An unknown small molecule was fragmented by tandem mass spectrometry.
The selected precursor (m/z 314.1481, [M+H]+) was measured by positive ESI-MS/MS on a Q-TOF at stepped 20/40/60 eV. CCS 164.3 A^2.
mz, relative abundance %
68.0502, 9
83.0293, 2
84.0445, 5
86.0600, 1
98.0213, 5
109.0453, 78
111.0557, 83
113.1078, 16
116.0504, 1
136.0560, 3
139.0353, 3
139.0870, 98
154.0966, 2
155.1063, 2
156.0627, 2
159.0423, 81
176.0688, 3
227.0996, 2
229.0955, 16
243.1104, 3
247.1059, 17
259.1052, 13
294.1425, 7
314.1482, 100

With [M+H]+ as the ion type, we get M = 314.1481 - 1.0073 = 313.1408.
Even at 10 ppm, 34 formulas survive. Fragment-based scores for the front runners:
C10H16FN9O2 -0.9 ppm, 68%
C15H18F3N3O +2.0 ppm, 94%
C13H15N9O +2.8 ppm, 77%
Annotation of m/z 294.1425 as C15H18F2N3O+ requires C15H18F3N3O; C13H15N9O cannot supply it.
Record: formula C15H18F3N3O; mass accuracy +2.0 ppm; RDBE 7; chosen by fragment support.
Given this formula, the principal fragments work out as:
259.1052 C12H14F3N2O+, loss of C3H5N
247.1059 C11H14F3N2O+, loss of C4H5N
229.0955 C11H12F3N2+, loss of C4H7NO
159.0423 C8H6F3+, loss of C7H13N3O
139.0870 C7H11N2O+, loss of C8H8F3N
113.1078 C6H13N2+, loss of C9H6F3NO
111.0557 C5H7N2O+, loss of C10H12F3N
Pieces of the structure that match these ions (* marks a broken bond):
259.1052 *CN(CC)C(=O)NC(c1ccccc1)C(F)(F)F
247.1059 *N(CC)C(=O)NC(c1ccccc1)C(F)(F)F
159.0423 *C(c1ccccc1)C(F)(F)F
139.0870 *C(=O)N(CC)CC(C)C#N
Correct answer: CCN(CC(C)C#N)C(=O)NC(c1ccccc1)C(F)(F)F with formula C15H18F3N3O
